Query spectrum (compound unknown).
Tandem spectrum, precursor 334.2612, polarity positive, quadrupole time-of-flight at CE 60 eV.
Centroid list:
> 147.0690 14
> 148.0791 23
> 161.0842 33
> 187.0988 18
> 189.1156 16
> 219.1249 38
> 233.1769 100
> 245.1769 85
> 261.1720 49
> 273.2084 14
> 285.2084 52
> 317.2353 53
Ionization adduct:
[M+H]+
Give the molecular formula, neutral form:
C18H31N5O
Top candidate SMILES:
CCCC1CCN(c2cc(N3CC(OC)CC3CN)ncn2)CC1
